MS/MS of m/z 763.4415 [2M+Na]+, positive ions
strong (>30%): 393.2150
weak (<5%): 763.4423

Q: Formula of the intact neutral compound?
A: C22H30N2O3
Q: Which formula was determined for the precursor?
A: C44H60N4NaO6+
Q: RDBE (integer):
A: 9
Q: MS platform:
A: Bruker timsTOF Pro 2
Q: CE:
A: 20/40/60 eV combined
Q: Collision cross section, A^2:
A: 284.6
